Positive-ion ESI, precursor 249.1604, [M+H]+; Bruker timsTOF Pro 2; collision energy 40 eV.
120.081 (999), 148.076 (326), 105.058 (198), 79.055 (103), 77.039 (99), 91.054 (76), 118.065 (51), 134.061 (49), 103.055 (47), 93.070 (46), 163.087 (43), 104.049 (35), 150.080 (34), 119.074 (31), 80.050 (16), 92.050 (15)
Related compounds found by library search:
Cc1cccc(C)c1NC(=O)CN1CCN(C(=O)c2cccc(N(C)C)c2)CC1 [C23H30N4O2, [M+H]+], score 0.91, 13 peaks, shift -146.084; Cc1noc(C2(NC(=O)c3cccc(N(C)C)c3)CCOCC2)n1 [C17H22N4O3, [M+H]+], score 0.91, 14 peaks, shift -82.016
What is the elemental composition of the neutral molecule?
C14H20N2O2
Give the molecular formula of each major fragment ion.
148.076 C9H10NO+, 120.081 C8H10N+, 105.058 C7H7N+
In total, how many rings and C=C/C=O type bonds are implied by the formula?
6
Propose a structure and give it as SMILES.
CN(C)c1cccc(C(=O)NCC2CCCO2)c1
Known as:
3-(dimethylamino)-N-[(oxolan-2-yl)methyl]benzamide
